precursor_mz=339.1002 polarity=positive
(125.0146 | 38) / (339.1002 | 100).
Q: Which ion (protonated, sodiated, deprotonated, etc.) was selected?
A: [M+H]+
Q: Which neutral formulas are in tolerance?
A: C14H20ClFO6 (-0.9 ppm), C18H15ClN4O (-1.5 ppm), C11H12ClFN10 (+3.0 ppm); 48 CHNOPSFCl formulas within 5 ppm
Q: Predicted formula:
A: C18H15ClN4O
Q: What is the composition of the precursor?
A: C18H16ClN4O+
Q: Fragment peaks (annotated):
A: 125.0146 C7H6Cl+
Q: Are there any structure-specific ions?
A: 125.0146 = chlorobenzyl
Q: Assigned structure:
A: C1CCc2c(C#N)c3ncn(Cc4ccccc4Cl)c(=O)c3n2C1
Q: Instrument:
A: Orbitrap ID-X
Q: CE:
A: 20% (normalized)
